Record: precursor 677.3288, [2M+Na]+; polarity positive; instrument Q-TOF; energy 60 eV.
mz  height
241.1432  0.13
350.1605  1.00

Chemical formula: C17H21N5O2
The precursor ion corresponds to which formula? C34H42N10NaO4+
